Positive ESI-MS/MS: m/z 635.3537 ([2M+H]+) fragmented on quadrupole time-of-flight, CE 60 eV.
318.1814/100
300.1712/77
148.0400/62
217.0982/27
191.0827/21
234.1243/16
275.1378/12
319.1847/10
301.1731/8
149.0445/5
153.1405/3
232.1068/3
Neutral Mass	317.1739
Formula	C17H23N3O3
Fragments	318.1814 C17H24N3O3+; 300.1712 C17H22N3O2+; 275.1378 C15H19N2O3+; 234.1243 C12H16N3O2+; 217.0982 C12H13N2O2+; 191.0827 C10H11N2O2+; 148.0400 C8H6NO2+
Smiles	NC(=O)c1cccc(C(=O)N2CCN(C3CCCC3O)CC2)c1
